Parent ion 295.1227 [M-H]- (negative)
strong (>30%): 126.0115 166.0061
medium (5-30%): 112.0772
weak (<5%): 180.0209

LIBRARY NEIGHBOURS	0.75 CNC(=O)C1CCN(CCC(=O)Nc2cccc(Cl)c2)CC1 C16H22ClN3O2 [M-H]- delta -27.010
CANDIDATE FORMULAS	C15H21ClN2O2 (+2.8 ppm), C8H18ClFN8O (+8.0 ppm), C16H16N4O2 (+9.0 ppm); 29 CHNOPSFCl formulas within 10 ppm
FORMULA	C15H21ClN2O2
SMILES	O=C(CCN1CCC(CO)CC1)Nc1ccc(Cl)cc1
NAME	N-(4-chlorophenyl)-3-[4-(hydroxymethyl)piperidin-1-yl]propanamide
INSTRUMENT	Bruker timsTOF Pro 2
COLLISION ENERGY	60 eV
CCS	176.1
